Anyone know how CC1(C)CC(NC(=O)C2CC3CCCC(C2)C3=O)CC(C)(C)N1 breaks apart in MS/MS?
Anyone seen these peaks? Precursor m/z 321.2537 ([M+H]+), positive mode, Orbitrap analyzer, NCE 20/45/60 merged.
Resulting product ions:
m/z|int|ion
321.2537|1.00|C19H33N2O2+
84.0806|0.59|C5H10N+
58.0650|0.33|C3H8N+
123.1167|0.30|C9H15+
81.0696|0.16|C6H9+
248.1646|0.08|C15H22NO2+
67.0540|0.06|C5H7+
109.1010|0.05|C8H13+
